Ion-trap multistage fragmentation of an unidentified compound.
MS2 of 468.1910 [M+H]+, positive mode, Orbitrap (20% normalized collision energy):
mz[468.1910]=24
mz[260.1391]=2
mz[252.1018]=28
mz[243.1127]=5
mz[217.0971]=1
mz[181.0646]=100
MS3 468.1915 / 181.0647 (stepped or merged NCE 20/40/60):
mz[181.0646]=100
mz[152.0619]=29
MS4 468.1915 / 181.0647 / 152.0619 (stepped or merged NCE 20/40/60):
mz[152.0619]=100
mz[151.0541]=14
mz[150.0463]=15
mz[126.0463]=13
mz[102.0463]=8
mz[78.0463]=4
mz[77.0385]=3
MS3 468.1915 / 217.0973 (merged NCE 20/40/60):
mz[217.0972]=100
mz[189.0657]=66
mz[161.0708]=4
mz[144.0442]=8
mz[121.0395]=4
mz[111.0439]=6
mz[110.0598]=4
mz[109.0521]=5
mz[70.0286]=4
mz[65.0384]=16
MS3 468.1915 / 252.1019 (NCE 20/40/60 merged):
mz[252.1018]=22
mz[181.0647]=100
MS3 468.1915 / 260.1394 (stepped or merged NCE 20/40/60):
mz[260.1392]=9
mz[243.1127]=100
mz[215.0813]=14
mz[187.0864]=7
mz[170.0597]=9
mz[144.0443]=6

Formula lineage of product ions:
C28H26N3O4+, minus C15H17N3O3 gives C13H9O+, minus CHO gives C12H8+
C28H26N3O4+, minus C16H13NO2 gives C12H13N2O2+
C28H26N3O4+, minus C12H12N2O2 gives C16H14NO2+
C28H26N3O4+, minus C14H8O2 gives C14H18N3O2+
formula	C28H25N3O4
smiles	CCOc1ccc(-c2ccc(=O)n(CCNC(=O)C3c4ccccc4Oc4ccccc43)n2)cc1
